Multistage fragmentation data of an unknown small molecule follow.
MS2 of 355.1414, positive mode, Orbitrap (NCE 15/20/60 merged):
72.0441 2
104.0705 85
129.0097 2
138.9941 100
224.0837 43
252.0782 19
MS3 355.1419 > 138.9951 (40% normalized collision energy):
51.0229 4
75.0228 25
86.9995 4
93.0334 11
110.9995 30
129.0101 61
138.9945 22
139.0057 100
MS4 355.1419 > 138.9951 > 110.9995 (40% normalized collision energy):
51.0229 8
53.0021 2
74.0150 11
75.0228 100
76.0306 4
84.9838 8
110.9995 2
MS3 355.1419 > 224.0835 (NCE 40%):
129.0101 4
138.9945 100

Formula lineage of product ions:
C17H24ClN2O4+ -(C10H20N2O3)-> C7H4ClO+ -(CO)-> C6H4Cl+
C17H24ClN2O4+ -(C5H9NO3)-> C12H15ClNO+
- Which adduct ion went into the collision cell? [M+H]+
- Best-fit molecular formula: C17H23ClN2O4
- Please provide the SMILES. COC(=O)CCNC(=O)C(CC(C)C)NC(=O)c1ccc(Cl)cc1
